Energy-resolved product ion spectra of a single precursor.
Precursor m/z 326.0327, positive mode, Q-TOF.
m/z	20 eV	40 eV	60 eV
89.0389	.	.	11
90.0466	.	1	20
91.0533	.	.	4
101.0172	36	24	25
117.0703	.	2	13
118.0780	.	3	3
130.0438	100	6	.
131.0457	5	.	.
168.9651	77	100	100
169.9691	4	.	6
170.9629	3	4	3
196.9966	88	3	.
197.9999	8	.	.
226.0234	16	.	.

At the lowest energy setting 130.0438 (C4H8N3S+) is the base peak; at the highest, 168.9651 (C7H6Br+) is.
Precursor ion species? [M+H]+. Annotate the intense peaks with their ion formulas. 226.0234 C10H13BrN+; 196.9966 C9H10Br+; 168.9651 C7H6Br+; 130.0438 C4H8N3S+; 117.0703 C9H9+; 101.0172 C3H5N2S+. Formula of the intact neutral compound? C13H16BrN3S. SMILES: CCC(NCc1nnc(C)s1)c1ccccc1Br.
